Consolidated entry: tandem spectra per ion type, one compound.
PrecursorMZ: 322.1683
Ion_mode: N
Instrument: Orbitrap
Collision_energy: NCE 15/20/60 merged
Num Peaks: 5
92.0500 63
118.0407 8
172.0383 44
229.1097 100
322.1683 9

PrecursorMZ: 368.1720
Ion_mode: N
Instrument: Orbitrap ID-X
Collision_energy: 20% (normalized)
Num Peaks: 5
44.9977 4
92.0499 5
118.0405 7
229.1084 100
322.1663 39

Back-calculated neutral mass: 323.1756 from 322.1683 as [M-H]-, 323.1738 from 368.1720 as [M+HCOO]-.
Which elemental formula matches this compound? C18H21N5O. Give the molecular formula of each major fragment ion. from the [M-H]- precursor, 229.1097 C12H13N4O-; 118.0407 C6H4N3-; 92.0500 C6H6N-. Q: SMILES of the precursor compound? CC(C)CC(NC(=O)Nc1ccccc1)c1nnc2ccccn12.
